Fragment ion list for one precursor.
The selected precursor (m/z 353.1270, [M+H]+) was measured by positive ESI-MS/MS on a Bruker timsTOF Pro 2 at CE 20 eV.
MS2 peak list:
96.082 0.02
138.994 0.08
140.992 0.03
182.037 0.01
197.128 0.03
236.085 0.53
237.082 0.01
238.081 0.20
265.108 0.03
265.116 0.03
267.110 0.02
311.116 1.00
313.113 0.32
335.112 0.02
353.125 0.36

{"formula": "C17H21ClN2O4", "smiles": "CC(=O)N(CC(=O)O)C1CCCN(C(=O)c2cccc(Cl)c2)CC1"}
